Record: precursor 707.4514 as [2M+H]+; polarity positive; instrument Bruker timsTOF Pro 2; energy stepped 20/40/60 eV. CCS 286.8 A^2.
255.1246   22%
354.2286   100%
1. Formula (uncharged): C20H27N5O
2. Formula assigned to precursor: C40H55N10O2+
3. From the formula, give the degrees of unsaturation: 10
4. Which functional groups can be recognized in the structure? urea, benzene ring
5. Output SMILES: O=C(Nc1ccc(-c2nnc3n2CCCCC3)cc1)NC1CCCCC1
